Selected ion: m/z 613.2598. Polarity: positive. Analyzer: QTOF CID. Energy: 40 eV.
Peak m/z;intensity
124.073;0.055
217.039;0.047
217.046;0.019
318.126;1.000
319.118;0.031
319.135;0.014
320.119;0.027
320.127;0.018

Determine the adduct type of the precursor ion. [2M+Na]+
Which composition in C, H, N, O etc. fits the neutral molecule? C14H21N3O2S
What's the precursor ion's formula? C28H42N6NaO4S2+
Groups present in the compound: alcohol; urea; piperidine; thiazole
Putative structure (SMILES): CC1CCc2nc(NC(=O)N3CCC(O)CC3)sc2C1
Exam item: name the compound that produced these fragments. 4-hydroxy-N-(6-methyl-4,5,6,7-tetrahydro-1,3-benzothiazol-2-yl)piperidine-1-carboxamide
